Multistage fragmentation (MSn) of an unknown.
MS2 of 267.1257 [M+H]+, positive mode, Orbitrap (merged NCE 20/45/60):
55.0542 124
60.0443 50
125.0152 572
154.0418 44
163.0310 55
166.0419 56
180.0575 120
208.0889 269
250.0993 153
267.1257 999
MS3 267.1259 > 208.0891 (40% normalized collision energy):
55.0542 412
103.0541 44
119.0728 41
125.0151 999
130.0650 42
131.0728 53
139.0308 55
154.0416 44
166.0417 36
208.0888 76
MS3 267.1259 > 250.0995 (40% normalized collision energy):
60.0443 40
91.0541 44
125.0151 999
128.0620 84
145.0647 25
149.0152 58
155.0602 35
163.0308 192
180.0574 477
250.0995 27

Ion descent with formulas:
C14H20ClN2O+ -(C2H5NO)-> C12H15ClN+
C14H20ClN2O+ -(H3N)-> C14H17ClNO+
1. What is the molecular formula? C14H19ClN2O
2. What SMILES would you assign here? CC(=O)NC1CCNC(Cc2ccc(Cl)cc2)C1
